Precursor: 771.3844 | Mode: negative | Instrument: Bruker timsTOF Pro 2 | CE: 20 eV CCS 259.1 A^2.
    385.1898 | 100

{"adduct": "[2M-H]-", "formula": "C20H26N4O4"}
